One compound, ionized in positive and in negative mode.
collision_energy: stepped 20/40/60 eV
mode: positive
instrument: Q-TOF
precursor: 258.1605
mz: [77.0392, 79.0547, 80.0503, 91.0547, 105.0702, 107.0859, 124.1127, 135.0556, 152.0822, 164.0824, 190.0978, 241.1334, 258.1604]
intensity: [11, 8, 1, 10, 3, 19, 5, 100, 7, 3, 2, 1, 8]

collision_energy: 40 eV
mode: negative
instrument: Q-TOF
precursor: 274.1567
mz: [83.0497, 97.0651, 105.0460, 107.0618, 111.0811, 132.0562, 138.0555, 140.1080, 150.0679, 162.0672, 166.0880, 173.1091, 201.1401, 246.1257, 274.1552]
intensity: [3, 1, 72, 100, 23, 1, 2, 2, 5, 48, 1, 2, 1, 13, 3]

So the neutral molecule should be 275.1638 from 258.1605 as [M+H-H2O]+; 275.1640 from 274.1567 as [M-H]-.
1. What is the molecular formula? C15H21N3O2
2. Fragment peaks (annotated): from the [M+H-H2O]+ precursor, 135.0556 C7H7N2O+; 107.0859 C8H11+; 91.0547 C7H7+; 79.0547 C6H7+; 77.0392 C6H5+
3. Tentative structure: O=C(NCC1(C2(O)CCC2)CC1)c1n[nH]c2c1CCC2
4. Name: N-{[1-(1-hydroxycyclobutyl)cyclopropyl]methyl}-1H,4H,5H,6H-cyclopenta[c]pyrazole-3-carboxamide
